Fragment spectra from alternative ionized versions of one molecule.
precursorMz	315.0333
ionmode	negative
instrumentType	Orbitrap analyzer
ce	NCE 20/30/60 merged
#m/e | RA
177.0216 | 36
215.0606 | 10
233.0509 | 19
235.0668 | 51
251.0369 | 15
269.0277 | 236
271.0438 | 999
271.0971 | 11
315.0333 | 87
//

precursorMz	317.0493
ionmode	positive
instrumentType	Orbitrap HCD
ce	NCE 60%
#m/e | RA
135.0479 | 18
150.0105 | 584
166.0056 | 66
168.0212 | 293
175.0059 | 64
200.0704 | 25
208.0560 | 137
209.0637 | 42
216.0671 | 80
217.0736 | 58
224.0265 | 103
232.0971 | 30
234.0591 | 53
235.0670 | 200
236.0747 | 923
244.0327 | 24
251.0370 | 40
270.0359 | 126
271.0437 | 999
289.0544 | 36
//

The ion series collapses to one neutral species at 316.0406 from 315.0333 as [M-H]-, 316.0420 from 317.0493 as [M+H]+.
- Formula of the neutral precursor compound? C16H10ClFN2O2
- Fragmentation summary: from the [M+H]+ precursor, 271.0437 C15H9ClFN2+; 270.0359 C15H8ClFN2+; 236.0747 C15H9FN2+; 235.0670 C15H8FN2+; 175.0059 C9H4ClN2+
- Tentative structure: O=C(O)c1cc(Nc2ccc(F)cc2)c2cccc(Cl)c2n1
